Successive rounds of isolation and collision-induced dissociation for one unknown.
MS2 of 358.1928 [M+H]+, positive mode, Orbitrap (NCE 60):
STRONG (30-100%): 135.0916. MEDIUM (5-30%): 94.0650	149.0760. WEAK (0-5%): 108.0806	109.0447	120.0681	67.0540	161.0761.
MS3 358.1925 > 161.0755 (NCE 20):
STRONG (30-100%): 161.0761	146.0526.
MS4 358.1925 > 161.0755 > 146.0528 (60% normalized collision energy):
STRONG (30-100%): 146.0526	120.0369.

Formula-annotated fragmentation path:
C20H25FN3O2+ -(C9H15N3O2)-> C11H10F+ -(CH3)-> C10H7F+
FORMULA: C20H24FN3O2
SMILES: Cn1cc2c(n1)CCCC2NC(=O)C1(c2cccc(F)c2)CCOCC1
